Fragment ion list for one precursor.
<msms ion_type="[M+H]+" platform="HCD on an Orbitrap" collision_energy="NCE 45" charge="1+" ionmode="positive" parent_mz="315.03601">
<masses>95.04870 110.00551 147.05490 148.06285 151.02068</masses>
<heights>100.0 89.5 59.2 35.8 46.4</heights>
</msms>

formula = C14H10N4OS2
smiles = COc1cccc(-c2nn3c(-c4cccs4)nnc3s2)c1
name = 6-(3-methoxyphenyl)-3-(thiophen-2-yl)[1,2,4]triazolo[3,4-b][1,3,4]thiadiazole
